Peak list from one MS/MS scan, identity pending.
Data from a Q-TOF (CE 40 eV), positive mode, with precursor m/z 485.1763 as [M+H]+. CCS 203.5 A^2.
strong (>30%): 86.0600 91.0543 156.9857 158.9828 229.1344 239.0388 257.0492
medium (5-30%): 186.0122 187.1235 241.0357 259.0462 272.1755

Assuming [M+H]+, subtracting the adduct gives 485.1763 - 1.0073 = 484.1690 Da for the neutral.
Accurate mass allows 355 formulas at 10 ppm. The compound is C25H26ClFN4O3 (+2.6 ppm, 14 rings plus double bonds).
Candidate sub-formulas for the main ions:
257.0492 C11H11ClFN2O2+, loss of C14H16N2O
239.0388 C11H9ClFN2O+, loss of C14H18N2O2
187.1235 C12H15N2+, loss of C13H12ClFN2O3
186.0122 C8H6ClFNO+, loss of C17H21N3O2
156.9857 C7H3ClFO+, loss of C18H24N4O2
91.0543 C7H7+, loss of C18H20ClFN4O3; benzyl/tropylium
86.0600 C4H8NO+, loss of C21H19ClFN3O2
Substructures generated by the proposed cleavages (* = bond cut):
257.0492 *CCN(*)C(=O)CNC(=O)c1c(F)cccc1Cl
187.1235 *c1c(C)nn(Cc2ccccc2)c1C
186.0122 *CNC(=O)c1c(F)cccc1Cl
156.9857 *C(=O)c1c(F)cccc1Cl
The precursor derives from N-{2-[3-(1-benzyl-3,5-dimethyl-1H-pyrazol-4-yl)morpholin-4-yl]-2-oxoethyl}-2-chloro-6-fluorobenzamide (C25H26ClFN4O3), SMILES Cc1nn(Cc2ccccc2)c(C)c1C1COCCN1C(=O)CNC(=O)c1c(F)cccc1Cl.
